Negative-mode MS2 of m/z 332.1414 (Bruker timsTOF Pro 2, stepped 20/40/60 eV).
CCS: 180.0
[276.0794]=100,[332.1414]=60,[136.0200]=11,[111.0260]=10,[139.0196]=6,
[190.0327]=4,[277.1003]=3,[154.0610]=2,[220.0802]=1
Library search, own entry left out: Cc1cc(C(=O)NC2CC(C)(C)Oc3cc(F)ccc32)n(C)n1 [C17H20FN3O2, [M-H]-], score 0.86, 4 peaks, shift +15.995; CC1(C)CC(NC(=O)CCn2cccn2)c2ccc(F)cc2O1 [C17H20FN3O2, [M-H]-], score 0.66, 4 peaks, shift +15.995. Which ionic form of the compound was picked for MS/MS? [M-H]-. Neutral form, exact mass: 333.1489. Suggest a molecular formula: C17H20FN3O3. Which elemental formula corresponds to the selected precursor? C17H19FN3O3-. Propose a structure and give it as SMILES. C(=O)(NC1CC(C)(C)Oc2ccc(F)cc21)c1ccn(COC)n1.
